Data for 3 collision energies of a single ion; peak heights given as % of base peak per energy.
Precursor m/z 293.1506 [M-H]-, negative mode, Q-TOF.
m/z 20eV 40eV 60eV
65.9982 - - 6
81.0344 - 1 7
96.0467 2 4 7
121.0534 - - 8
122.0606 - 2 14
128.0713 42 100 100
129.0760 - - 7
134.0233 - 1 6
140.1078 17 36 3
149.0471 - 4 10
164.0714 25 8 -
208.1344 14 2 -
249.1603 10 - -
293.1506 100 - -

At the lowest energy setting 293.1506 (C15H21N2O4-) is the base peak; at the highest, 128.0713 (C6H10NO2-) is.
FRAGMENTS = 208.1344 C12H18NO2-; 164.0714 C9H10NO2-; 140.1078 C8H14NO-; 128.0713 C6H10NO2-; 122.0606 C7H8NO-
FORMULA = C15H22N2O4
SMILES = Cc1noc(C)c1CC(C)C(=O)N1CCCCC1C(=O)O
